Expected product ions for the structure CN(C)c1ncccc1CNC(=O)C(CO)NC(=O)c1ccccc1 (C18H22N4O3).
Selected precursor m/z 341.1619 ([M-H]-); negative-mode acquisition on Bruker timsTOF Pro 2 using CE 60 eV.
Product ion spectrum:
<peaks>
160.040 (10)
158.047 (9)
146.074 (6)
145.066 (9)
145.041 (7)
134.062 (16)
132.045 (29)
121.031 (4)
120.045 (18)
119.051 (4)
116.050 (100)
77.039 (58)
</peaks>
Ion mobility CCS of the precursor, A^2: 187.3
